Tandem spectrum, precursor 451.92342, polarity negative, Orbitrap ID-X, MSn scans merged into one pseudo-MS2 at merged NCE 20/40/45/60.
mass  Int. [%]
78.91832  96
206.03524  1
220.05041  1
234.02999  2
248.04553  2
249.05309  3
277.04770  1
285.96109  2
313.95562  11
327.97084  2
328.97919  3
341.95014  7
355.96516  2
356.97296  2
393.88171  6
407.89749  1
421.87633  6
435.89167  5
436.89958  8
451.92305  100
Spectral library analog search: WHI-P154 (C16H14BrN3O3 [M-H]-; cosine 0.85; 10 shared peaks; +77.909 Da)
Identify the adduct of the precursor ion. [M-H]-
State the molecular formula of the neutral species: C16H13Br2N3O3
Annotated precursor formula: C16H12Br2N3O3-
Peak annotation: 436.89958 C15H9Br2N3O3-; 393.88171 C13H6Br2N3O2-; 78.91832 Br-
So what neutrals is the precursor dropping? CH3 (a methyl radical) to 436.89958
Q: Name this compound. WHI-P97
Which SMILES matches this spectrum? COc1cc2ncnc(Nc3cc(Br)c(O)c(Br)c3)c2cc1OC
